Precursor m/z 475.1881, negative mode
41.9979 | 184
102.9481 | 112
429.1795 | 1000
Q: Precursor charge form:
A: [M+HCOO]-
Q: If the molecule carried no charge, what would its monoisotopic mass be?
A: 430.1893
Q: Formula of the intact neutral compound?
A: C26H26N2O4
Q: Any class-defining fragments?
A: 41.9979 = cyanate
Q: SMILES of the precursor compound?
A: COc1cc(C(=O)NCC(c2ccccc2)c2c[nH]c3ccccc23)cc(OC)c1OC
Q: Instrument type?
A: Orbitrap ID-X
Q: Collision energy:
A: merged NCE 15/20/60
